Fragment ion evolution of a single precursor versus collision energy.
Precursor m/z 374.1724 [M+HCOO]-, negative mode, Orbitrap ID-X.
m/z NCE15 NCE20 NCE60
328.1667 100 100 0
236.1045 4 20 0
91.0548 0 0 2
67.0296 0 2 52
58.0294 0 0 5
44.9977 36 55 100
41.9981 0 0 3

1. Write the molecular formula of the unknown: C18H23N3O3
2. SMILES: O=C(COCc1ccccc1)NC1CC(Cn2ccnc2)CC1O
